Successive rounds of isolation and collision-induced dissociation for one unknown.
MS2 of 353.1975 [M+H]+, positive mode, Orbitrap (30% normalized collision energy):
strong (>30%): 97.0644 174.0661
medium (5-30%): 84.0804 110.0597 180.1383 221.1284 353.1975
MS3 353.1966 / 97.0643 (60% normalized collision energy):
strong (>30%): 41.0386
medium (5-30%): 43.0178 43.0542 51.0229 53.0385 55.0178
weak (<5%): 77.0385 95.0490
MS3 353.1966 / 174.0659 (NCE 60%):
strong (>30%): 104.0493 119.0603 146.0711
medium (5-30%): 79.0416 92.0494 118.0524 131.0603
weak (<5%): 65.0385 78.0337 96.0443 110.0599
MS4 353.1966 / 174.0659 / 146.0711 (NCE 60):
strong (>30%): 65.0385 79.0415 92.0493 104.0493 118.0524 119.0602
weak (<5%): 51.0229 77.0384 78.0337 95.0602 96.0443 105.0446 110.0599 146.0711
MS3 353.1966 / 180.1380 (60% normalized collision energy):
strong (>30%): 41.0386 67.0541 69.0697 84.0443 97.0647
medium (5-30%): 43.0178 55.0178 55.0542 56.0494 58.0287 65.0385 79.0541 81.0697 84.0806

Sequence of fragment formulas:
C20H25N4O2+, minus C14H16N4O gives C6H9O+
C20H25N4O2+, minus C11H17NO gives C9H8N3O+, minus CO gives C8H8N3+
C20H25N4O2+, minus C9H7N3O gives C11H18NO+
Q: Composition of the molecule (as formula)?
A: C20H24N4O2
Q: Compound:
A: 2-{[1-(2,2-dimethylcyclopropanecarbonyl)piperidin-4-yl]oxy}-5-(pyridin-4-yl)pyrimidine
Q: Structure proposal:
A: CC1(C)CC1C(=O)N1CCC(Oc2ncc(-c3ccncc3)cn2)CC1
